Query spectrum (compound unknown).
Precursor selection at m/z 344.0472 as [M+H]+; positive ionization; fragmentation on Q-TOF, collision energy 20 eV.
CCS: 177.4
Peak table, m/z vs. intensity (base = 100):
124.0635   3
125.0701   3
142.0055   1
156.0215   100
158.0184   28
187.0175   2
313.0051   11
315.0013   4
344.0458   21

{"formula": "C13H14ClN3O4S", "smiles": "CNC(=O)c1cc(S(=O)(=O)Nc2ccc(OC)c(Cl)c2)c[nH]1", "name": "4-[(3-chloro-4-methoxyphenyl)sulfamoyl]-N-methyl-1H-pyrrole-2-carboxamide"}
